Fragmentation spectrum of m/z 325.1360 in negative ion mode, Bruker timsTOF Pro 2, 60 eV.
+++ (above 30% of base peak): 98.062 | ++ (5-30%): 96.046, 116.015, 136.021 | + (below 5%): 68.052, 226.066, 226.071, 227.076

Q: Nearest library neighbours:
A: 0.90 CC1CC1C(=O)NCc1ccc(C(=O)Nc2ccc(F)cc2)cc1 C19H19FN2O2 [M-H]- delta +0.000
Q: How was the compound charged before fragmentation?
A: [M-H]-
Q: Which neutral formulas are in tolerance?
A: C19H19FN2O2 (+0.7 ppm), C21H23ClO (-1.4 ppm), C13H21F3N2O4 (-6.3 ppm), C17H18F4N2 (+8.2 ppm); 41 CHNOPSFCl formulas within 10 ppm
Q: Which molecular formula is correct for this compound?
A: C19H19FN2O2
Q: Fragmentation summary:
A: 227.076 C14H10FNO-, 136.021 C7H3FNO-, 116.015 C7H2NO-, 98.062 C5H8NO-, 96.046 C5H6NO-
Q: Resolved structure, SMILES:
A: O=C(Nc1ccc(F)cc1)c1ccc(CN2CCCCC2=O)cc1
